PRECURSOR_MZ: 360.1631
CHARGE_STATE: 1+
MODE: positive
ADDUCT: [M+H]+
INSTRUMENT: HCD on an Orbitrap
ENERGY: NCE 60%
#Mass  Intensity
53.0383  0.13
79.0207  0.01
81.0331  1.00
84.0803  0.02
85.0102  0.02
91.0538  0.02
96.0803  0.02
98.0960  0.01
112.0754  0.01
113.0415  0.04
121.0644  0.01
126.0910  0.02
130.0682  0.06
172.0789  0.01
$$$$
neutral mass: 359.1555
precursor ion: C20H26NO3S+
fragments: 130.0682 C6H12NS+; 81.0331 C5H5O+; 53.0383 C4H5+
diagnostic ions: 84.0803 = tetrahydropyridinium (piperidine type)
formula: C20H25NO3S
rdbe: 9
groups: amide; thioether; benzene ring; piperidine; furan
smiles: Cc1ccccc1OCC(=O)N1CCC(CSCc2ccco2)CC1
